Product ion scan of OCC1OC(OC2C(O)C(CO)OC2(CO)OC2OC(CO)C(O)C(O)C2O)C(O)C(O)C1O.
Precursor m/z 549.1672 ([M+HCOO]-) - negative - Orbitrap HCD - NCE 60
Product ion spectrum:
- tall (30-100%): 59.0134 [C2H3O2-], 71.0134 [C3H3O2-], 89.0240 [C3H5O3-], 101.0240 [C4H5O3-], 113.0240 [C5H5O3-]
- medium (5-30%): 57.0341 [C3H5O-], 85.0291 [C4H5O2-], 119.0345 [C4H7O4-], 131.0345 [C5H7O4-]
- short (0-5%): 73.0290 [C3H5O2-], 83.0134 [C4H3O2-], 95.0134 [C5H3O2-], 97.0291 [C5H5O2-], 125.0238 [C6H5O3-], 143.0345 [C6H7O4-]
